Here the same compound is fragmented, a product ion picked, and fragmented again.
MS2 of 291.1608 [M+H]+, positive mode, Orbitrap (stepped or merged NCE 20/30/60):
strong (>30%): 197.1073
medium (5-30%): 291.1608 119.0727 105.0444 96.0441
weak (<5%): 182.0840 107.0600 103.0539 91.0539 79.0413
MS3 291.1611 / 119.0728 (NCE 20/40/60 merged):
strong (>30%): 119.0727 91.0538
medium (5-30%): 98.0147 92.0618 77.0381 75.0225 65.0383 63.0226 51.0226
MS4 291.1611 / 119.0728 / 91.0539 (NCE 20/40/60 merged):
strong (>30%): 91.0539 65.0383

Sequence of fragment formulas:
C18H19N4+, minus C10H10N3 gives C8H9N+, minus CH2N gives C7H7+
Q: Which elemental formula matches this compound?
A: C18H18N4
Q: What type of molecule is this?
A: Benzene and substituted derivatives / Benzylamines
Q: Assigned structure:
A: c1ccc(NCc2ccc(CNc3ccccn3)cc2)nc1
